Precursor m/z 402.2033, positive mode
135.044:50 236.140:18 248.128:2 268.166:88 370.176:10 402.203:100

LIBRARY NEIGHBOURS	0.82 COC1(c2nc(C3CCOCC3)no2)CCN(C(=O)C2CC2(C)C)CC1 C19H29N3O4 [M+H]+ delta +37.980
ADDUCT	[M+H]+
FORMULA	C21H27N3O5
FRAGMENTS	370.176 C20H24N3O4+, 268.166 C13H22N3O3+, 236.140 C12H18N3O2+, 135.044 C8H7O2+
GROUPS	amide; phenol; methoxy; benzene ring; piperidine
SMILES	COC1(c2nc(C3CCOCC3)no2)CCN(C(=O)c2cc(C)ccc2O)CC1
INSTRUMENT	Bruker timsTOF Pro 2
COLLISION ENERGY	20 eV
CCS	194.7
